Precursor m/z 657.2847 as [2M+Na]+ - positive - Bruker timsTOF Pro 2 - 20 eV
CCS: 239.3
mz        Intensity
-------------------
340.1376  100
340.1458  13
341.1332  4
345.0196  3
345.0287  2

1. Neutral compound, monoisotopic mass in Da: 317.1488
2. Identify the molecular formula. C15H19N5O3
3. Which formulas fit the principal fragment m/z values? 340.1376 C15H19N5NaO3+
